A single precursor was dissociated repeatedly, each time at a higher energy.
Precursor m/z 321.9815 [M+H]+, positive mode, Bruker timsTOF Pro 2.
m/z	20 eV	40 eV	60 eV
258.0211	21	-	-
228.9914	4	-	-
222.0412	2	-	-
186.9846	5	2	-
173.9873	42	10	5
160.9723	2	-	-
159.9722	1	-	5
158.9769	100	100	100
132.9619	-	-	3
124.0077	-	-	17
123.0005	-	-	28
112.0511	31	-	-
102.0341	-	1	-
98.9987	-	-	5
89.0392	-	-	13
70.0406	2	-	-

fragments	158.9769 C7H5Cl2+, 89.0392 C7H5+
formula	C10H9Cl2N3O3S
smiles	O=S(=O)(Cc1ccc(Cl)cc1Cl)Nc1noc(C)n1
name	1-(2,4-dichlorophenyl)-N-(5-methyl-1,2,4-oxadiazol-3-yl)methanesulfonamide
